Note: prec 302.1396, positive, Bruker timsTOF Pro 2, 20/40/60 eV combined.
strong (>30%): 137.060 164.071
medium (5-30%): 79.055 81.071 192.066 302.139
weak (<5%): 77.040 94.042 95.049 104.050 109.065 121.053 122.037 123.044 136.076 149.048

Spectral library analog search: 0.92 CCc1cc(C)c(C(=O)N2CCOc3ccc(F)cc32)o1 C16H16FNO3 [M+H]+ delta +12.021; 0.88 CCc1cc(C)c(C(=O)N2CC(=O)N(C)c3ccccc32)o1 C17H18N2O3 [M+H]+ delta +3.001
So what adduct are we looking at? [M+H]+
Formula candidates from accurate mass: C14H20FNO5 (-0.8 ppm), C18H15N5 (-1.4 ppm), C17H19NO4 (+3.0 ppm), C7H18ClF2N9 (-6.2 ppm), C18H20FNS (+7.6 ppm); 30 CHNOPSFCl formulas within 10 ppm
Elemental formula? C17H19NO4
Annotate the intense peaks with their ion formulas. 192.066 C10H10NO3+, 164.071 C9H10NO2+, 137.060 C8H9O2+, 81.071 C6H9+, 79.055 C6H7+
Telltale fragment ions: 77.040 = phenyl
What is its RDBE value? 9
What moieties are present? amide; methoxy; benzene ring; furan
Structure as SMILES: CCc1oc(C(=O)N2CCOc3ccc(OC)cc32)cc1C
